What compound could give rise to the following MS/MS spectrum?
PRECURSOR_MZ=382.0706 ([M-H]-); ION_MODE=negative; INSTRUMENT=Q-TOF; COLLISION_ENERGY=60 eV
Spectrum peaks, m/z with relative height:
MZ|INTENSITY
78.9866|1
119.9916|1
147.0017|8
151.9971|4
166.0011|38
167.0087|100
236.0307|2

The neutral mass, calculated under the [M-H]- assumption, is 382.0706 + 1.0073 = 383.0779 Da.
Filtering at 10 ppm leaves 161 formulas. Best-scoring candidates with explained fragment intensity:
C17H22NO3PS2 0.0 ppm, 100%
C16H18FN3O3S2 +1.3 ppm, 100%
C15H17N3O7S -2.2 ppm, 100%
Peak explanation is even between C16H18FN3O3S2 and C15H17N3O7S. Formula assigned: C16H18FN3O3S2 (+1.3 ppm, RDBE 9).
Explaining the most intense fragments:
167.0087 C7H4FN2S-, loss of C9H13NO3S
151.9971 C7H3FNS-, loss of C9H14N2O3S
147.0017 C7H3N2S-, loss of C9H14FNO3S
Cleaved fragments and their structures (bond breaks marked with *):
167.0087 *Nc1nc2ccc(F)cc2s1
151.9971 *c1nc2ccc(F)cc2s1
147.0017 *Nc1nc2ccc(*)cc2s1
All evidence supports C16H18FN3O3S2 with the connectivity O=C(CN(C1CC1)C1CCS(=O)(=O)C1)Nc1nc2ccc(F)cc2s1.
